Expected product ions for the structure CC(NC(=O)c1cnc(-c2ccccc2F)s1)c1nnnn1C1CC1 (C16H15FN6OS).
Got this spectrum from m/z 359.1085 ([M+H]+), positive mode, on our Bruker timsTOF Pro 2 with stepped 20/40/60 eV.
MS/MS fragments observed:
Major, > 30 %:
180.029,249.050,276.061,359.110
Moderate, 5–30 %:
139.002,178.013,206.008,223.035
CCS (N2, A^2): 189.1
